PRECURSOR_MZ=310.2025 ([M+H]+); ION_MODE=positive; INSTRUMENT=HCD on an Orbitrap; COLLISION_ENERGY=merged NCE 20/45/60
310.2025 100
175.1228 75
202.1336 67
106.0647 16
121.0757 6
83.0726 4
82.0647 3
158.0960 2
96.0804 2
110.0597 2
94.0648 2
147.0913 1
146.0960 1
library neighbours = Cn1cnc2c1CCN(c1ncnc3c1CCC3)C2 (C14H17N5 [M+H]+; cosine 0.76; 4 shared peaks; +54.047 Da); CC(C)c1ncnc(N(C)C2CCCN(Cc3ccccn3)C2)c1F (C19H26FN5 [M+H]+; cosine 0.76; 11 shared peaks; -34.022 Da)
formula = C18H23N5
precursor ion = C18H24N5+
fragments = 202.1336 C12H16N3+, 175.1228 C11H15N2+, 121.0757 C7H9N2+, 106.0647 C7H8N+, 83.0726 C5H9N+
groups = tertiary amine; pyridine; piperidine; pyrimidine
smiles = C1Cc2ncnc(NC3CCCN(Cc4ccccn4)C3)c2C1
name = N-{5H,6H,7H-CYCLOPENTA[D]PYRIMIDIN-4-YL}-1-[(PYRIDIN-2-YL)METHYL]PIPERIDIN-3-AMINE
